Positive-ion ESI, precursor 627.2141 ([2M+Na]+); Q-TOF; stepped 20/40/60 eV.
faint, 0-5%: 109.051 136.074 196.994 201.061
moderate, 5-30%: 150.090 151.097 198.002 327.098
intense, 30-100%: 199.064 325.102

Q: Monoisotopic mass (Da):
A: 302.1123
Q: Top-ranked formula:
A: C13H22N2O2S2
Q: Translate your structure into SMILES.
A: CCc1nc(CS(=O)C(C)C(=O)NCC(C)C)cs1
